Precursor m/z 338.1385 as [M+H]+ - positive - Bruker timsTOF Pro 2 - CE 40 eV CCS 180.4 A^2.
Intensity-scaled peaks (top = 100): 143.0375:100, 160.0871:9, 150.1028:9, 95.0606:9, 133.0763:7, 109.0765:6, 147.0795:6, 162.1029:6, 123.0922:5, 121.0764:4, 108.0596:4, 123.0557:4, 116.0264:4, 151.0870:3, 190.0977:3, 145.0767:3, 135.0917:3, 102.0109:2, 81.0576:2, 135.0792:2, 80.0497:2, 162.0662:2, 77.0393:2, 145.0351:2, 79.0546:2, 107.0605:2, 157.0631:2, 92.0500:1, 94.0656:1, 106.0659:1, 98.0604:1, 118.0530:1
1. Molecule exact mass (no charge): 337.1306
2. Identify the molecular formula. C15H20ClN5O2
3. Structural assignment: Cc1nn(CC(=O)NC2CCOC2c2ccnn2C)c(C)c1Cl
